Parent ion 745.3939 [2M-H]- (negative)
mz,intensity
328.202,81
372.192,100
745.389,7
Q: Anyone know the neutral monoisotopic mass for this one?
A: 373.2002
Q: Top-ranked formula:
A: C20H27N3O4
Q: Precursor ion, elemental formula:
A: C40H53N6O8-
Q: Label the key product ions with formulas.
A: 372.192 C20H26N3O4-; 328.202 C19H26N3O2-
Q: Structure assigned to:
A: (2R)-2-({1-[(1-ethylpyrrolidin-2-yl)methyl]-5-oxopyrrolidin-3-yl}formamido)-2-phenylacetic acid
Q: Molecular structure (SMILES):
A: CCN1CCCC1CN1CC(C(=O)NC(C(=O)O)c2ccccc2)CC1=O
Q: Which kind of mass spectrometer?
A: Bruker timsTOF Pro 2
Q: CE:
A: 20 eV
Q: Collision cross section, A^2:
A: 274.6
